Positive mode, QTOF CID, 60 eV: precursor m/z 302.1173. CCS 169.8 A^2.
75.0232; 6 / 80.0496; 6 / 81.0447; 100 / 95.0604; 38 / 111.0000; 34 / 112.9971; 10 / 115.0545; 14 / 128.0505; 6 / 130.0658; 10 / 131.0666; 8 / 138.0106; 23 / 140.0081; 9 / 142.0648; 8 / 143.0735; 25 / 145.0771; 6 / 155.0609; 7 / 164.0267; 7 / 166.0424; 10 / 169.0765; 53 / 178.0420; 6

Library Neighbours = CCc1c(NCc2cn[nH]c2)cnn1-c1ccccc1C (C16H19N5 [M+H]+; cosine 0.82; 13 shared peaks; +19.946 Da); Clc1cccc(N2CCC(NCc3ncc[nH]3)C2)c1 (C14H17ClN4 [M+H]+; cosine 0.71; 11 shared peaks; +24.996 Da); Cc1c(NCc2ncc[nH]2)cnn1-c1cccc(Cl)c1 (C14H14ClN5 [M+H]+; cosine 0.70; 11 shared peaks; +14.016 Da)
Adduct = [M+H]+
Formula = C15H16ClN5
Smiles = c1n[nH]cc1CNc1cnn(-c2ccccc2Cl)c1CC
